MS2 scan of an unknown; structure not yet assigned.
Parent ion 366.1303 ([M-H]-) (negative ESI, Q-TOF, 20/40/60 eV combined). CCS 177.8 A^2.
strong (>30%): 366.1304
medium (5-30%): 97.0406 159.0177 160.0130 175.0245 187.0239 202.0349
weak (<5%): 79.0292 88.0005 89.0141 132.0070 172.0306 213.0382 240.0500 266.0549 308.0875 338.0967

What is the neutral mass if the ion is [M-H]-? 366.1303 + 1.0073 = 367.1376 Da.
Accurate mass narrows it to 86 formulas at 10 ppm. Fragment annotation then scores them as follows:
C10H22FN9OS2 +0.8 ppm, 100%
C15H16F3N7O +2.0 ppm, 100%
C17H22FN3O3S +2.7 ppm, 99%
C17H17N7O3 -4.7 ppm, 97%
Coverage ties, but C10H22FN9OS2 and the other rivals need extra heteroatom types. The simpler C15H16F3N7O is right (+2.0 ppm; RDBE 10).
Key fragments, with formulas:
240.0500 C9H5F3N5-, loss of C6H10N2O
202.0349 C6H3F3N5-, loss of C9H12N2O
187.0239 C6H2F3N4-, loss of C9H13N3O
97.0406 C4H5N2O-, loss of C11H10F3N5
Cleavage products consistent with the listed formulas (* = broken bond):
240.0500 *CCC(*)Nc1ccc2nnc(C(F)(F)F)n2n1
202.0349 *Nc1ccc2nnc(C(F)(F)F)n2n1
187.0239 *c1ccc2nnc(C(F)(F)F)n2n1
With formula C15H16F3N7O, the structure that explains the spectrum is CCn1ccnc1C1OCCC1Nc1ccc2nnc(C(F)(F)F)n2n1.
